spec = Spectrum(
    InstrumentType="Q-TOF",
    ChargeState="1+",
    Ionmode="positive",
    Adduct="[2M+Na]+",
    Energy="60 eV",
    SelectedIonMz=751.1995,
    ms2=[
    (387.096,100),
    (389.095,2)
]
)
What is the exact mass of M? 364.1057
Which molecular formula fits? C18H18F2N2O2S
Structure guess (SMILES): Cc1ccc(NC(=O)CSCC(=O)Nc2ccc(C)c(F)c2)cc1F
